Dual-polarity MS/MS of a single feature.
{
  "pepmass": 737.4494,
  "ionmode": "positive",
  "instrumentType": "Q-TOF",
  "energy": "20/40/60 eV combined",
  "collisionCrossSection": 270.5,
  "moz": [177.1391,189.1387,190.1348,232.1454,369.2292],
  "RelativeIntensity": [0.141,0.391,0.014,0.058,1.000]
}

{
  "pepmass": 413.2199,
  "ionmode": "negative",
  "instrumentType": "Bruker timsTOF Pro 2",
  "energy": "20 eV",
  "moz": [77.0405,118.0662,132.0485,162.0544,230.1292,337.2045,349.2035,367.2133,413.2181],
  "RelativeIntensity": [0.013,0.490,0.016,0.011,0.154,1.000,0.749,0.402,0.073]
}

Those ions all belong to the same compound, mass 368.2211 from 737.4494 as [2M+H]+, 368.2217 from 413.2199 as [M+HCOO]-.
- Formula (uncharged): C21H28N4O2
- Annotated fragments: from the [2M+H]+ precursor, 369.2292 C21H29N4O2+, 232.1454 C13H18N3O+, 189.1387 C12H17N2+, 177.1391 C11H17N2+
- Write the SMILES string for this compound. CC1CCN(c2ccc(CNC(=O)NC(CO)c3ccccc3)cn2)CC1
